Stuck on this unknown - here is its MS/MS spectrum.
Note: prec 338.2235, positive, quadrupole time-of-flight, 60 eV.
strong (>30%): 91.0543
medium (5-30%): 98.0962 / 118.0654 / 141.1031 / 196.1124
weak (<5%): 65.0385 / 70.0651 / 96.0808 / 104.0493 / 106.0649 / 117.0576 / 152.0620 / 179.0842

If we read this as [M+H]+, the neutral should be 338.2235 - 1.0073 = 337.2162 Da.
10 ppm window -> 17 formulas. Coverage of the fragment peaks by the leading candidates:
C18H28FN3O2 -1.0 ppm, 94%
C21H27N3O +2.4 ppm, 100%
C19H32NO2P -2.5 ppm, 84%
C14H24FN9 +7.0 ppm, 84%
C18H31N3OS -7.6 ppm, 93%
Since C21H27N3O explains more fragment intensity than any rival, it was chosen (+2.4 ppm, RDBE 10).
Proposed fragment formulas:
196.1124 C14H14N+, loss of C7H14N2O
141.1031 C7H13N2O+, loss of C14H15N
118.0654 C8H8N+, loss of C13H20N2O
106.0649 C7H8N+, loss of C14H20N2O
98.0962 C6H12N+, loss of C15H16N2O
96.0808 C6H10N+, loss of C15H18N2O
91.0543 C7H7+, loss of C14H21N3O; benzyl/tropylium
65.0385 C5H5+, loss of C16H23N3O
For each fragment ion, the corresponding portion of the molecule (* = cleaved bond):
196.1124 *CN(Cc1ccccc1)c1ccccc1
141.1031 *C(=O)NC1CCN(C)CC1
98.0962 *C1CCN(C)CC1
96.0808 *C1CCN(C)CC1
It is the C21H27N3O compound drawn as CN1CCC(NC(=O)CN(Cc2ccccc2)c2ccccc2)CC1.
